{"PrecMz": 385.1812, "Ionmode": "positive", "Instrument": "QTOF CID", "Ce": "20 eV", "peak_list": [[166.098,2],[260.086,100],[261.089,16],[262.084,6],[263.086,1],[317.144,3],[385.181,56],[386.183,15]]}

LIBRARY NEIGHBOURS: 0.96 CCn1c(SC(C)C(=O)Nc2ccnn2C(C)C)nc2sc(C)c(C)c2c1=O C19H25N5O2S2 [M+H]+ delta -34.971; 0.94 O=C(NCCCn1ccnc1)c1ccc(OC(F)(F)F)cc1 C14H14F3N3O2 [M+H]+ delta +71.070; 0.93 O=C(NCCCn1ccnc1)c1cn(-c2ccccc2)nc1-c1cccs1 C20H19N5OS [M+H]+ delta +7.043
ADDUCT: [M+H]+
FORMULA: C19H24N6OS
FRAGMENTS: 260.086 C13H14N3OS+
RDBE: 11
SMILES: Cc1ccc(C)c(-n2c(C)nnc2SCC(=O)NCCCn2cccn2)c1
